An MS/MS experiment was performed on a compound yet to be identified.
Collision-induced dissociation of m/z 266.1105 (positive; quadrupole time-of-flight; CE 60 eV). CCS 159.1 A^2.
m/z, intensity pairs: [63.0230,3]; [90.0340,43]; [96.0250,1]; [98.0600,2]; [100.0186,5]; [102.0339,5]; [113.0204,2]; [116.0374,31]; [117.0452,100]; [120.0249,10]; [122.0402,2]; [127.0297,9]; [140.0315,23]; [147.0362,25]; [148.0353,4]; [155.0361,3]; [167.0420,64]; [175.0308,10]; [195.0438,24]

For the [M+H]+ case the neutral comes to 266.1105 - 1.0073 = 265.1032 Da.
Mass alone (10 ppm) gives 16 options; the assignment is C13H13F2N3O, error +2.1 ppm, RDBE 8.
Observed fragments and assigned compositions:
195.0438 C11H5N3O+, loss of C2H9F2
175.0308 C9H4FN2O+, loss of C4H10FN
167.0420 C8H5F2N2+, loss of C5H9NO
117.0452 C7H5N2+, loss of C6H9F2NO
116.0374 C7H4N2+, loss of C6H10F2NO
Each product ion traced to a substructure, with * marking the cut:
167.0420 *c1ccc2[nH]c(C(F)F)nc2c1
117.0452 *c1ccc2[nH]c(*)nc2c1
116.0374 *c1ccc2[nH]c(*)nc2c1
The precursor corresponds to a C13H13F2N3O species with structure O=C(c1ccc2[nH]c(C(F)F)nc2c1)N1CCCC1.
